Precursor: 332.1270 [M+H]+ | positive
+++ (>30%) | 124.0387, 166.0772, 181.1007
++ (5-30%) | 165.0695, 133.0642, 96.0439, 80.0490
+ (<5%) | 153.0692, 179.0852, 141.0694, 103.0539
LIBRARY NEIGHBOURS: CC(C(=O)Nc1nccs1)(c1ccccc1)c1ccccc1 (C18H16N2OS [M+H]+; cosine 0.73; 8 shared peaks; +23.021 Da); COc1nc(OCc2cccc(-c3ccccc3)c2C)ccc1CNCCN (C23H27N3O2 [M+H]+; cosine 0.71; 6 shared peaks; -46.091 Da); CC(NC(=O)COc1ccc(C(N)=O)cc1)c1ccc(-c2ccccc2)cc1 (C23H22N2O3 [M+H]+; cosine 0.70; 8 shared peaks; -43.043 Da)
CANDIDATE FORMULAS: C11H23F2N3O2S2 (-0.8 ppm), C21H17NO3 (-3.4 ppm), C10H22FN3O6S (-4.9 ppm); 30 CHNOPSFCl formulas within 5 ppm
FORMULA: C21H17NO3
FRAGMENTS: 181.1007 C14H13+; 179.0852 C14H11+; 166.0772 C13H10+; 165.0695 C13H9+; 133.0642 C9H9O+; 124.0387 C6H6NO2+; 96.0439 C5H6NO+; 80.0490 C5H6N+
SMILES: Cc1ccc(C(=O)C(OC(=O)c2ccncc2)c2ccccc2)cc1
INSTRUMENT: Orbitrap ID-X
COLLISION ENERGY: 60% (normalized)
